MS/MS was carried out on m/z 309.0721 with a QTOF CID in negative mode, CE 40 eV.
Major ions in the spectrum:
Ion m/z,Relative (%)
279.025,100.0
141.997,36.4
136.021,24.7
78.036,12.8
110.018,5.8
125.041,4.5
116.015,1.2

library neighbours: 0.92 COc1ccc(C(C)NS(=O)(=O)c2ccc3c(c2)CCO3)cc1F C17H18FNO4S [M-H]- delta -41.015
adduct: [M-H]-
neutral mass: 310.0787
candidate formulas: C14H15FN2O3S (+2.0 ppm), C9H19ClN6S2 (-2.4 ppm), C9H15F5N2O2S (+6.2 ppm), C13H18Cl2F2N2 (-6.9 ppm); 66 CHNOPSFCl formulas within 10 ppm
formula: C14H15FN2O3S
fragments: 279.025 C12H8FN2O3S-; 141.997 C5H4NO2S-; 110.018 C6H3FO-
smiles: c1ncccc1S(=O)(=O)NC(C)c1ccc(OC)c(F)c1
